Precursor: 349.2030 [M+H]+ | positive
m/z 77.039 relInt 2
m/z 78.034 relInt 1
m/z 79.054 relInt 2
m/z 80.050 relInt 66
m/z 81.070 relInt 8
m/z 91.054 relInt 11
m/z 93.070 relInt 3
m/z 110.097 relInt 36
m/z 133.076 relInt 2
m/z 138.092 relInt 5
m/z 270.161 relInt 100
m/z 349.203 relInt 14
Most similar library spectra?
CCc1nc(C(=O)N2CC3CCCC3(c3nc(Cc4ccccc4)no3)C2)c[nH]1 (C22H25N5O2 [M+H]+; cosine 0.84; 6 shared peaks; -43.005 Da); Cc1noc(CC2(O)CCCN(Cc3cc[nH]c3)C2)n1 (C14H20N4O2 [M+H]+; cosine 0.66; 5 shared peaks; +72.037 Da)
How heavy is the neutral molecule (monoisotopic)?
348.1950
Formula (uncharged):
C21H24N4O
Which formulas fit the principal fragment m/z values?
270.161 C16H20N3O+; 110.097 C7H12N+; 91.054 C7H7+; 81.070 C6H9+; 80.050 C5H6N+
m/z 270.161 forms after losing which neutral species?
C5H5N
Connectivity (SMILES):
c1ccc(Cc2noc(C34CCCC3CN(Cc3cc[nH]c3)C4)n2)cc1
Instrument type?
Bruker timsTOF Pro 2
Energy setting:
stepped 20/40/60 eV
CCS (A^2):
181.8
